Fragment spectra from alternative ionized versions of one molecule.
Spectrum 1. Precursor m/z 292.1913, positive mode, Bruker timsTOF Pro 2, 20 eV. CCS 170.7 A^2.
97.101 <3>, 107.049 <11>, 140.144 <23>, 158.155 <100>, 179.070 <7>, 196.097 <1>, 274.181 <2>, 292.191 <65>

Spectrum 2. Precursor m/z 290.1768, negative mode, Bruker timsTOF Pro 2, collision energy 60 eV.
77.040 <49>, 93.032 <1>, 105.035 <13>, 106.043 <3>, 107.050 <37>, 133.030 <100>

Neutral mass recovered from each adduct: 291.1840 from 292.1913 as [M+H]+, 291.1841 from 290.1768 as [M-H]-.
Composition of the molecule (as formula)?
C17H25NO3
Assign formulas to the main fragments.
from the [M+H]+ precursor, 179.070 C10H11O3+; 158.155 C9H20NO+; 140.144 C9H18N+; 107.049 C7H7O+
Proposed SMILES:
O=C(Cc1ccccc1O)N(CCO)CC1CCCCC1
